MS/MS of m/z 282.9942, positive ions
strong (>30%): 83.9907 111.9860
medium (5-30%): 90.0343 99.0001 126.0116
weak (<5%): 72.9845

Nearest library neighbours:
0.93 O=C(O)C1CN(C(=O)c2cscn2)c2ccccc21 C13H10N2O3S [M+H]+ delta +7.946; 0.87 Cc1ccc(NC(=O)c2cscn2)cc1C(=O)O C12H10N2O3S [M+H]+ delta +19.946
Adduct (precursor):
[M+H]+
What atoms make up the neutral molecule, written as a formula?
C11H7ClN2O3S
Deduced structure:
O=C(O)c1cc(Cl)cc(NC(=O)c2cscn2)c1
Annotated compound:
3-chloro-5-(1,3-thiazole-4-amido)benzoic acid
Instrument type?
Bruker timsTOF Pro 2
CE:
60 eV
CCS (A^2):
162.1
